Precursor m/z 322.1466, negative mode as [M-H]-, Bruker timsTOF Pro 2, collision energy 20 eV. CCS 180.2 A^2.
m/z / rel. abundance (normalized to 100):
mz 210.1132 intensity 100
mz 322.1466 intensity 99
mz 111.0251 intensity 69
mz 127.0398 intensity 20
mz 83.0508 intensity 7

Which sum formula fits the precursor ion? C17H21FNO4-. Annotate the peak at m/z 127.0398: C6H7O3-. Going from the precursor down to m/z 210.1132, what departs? C6H5FO. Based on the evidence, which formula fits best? C17H22FNO4. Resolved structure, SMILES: CC(CC(=O)O)CC(=O)N1CCC(Oc2ccc(F)cc2)CC1.
